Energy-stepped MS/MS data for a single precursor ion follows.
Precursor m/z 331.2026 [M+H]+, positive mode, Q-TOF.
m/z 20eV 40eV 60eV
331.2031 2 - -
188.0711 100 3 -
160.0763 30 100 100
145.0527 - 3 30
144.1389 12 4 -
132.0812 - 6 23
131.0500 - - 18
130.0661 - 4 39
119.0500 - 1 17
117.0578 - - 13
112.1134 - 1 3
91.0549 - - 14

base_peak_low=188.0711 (C11H10NO2+); base_peak_high=160.0763 (C10H10NO+)
Question: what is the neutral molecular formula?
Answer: C19H26N2O3
Question: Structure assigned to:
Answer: 2-{2-[3-(methoxymethyl)azepan-1-yl]-2-oxoethyl}-1,2,3,4-tetrahydroisoquinolin-1-one
Question: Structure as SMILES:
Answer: COCC1CCCCN(C(=O)CN2CCc3ccccc3C2=O)C1
